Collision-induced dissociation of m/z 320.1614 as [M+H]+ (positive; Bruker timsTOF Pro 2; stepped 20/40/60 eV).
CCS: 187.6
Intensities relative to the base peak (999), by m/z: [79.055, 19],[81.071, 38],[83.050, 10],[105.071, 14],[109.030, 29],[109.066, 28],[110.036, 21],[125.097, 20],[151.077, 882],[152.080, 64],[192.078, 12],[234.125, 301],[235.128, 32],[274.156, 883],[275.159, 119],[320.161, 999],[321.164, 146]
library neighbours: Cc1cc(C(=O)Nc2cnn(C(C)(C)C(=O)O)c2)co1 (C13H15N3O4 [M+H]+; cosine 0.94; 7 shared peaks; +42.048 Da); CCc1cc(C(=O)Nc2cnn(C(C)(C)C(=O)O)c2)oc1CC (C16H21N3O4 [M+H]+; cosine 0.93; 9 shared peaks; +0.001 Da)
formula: C16H21N3O4
fragments: 274.156 C15H20N3O2+, 234.125 C12H16N3O2+, 151.077 C9H11O2+
smiles: Cc1oc(C(C)C)cc1C(=O)Nc1cnn(C(C)(C)C(=O)O)c1
